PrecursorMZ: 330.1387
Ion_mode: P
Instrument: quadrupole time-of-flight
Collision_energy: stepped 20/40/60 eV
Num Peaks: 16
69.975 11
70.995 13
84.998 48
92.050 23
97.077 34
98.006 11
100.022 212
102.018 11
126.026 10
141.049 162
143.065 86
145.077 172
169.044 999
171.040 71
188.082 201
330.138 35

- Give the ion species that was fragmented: [M+H]+
- Monoisotopic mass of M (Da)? 329.1310
- Any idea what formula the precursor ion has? C16H20N5OS+
- Key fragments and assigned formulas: 188.082 C10H10N3O+; 169.044 C7H9N2OS+; 145.077 C9H9N2+; 141.049 C6H9N2S+; 100.022 C4H6NS+
- State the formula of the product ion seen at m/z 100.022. C4H6NS+
- What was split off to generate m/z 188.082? C6H10N2S
- Neutral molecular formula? C16H19N5OS
- What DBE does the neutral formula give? 10
- Which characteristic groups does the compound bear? amide, benzene ring, imidazole, thiazole
- Give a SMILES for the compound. Cc1nc(N(C)C)sc1C(=O)NC(C)c1nc2ccccc2[nH]1
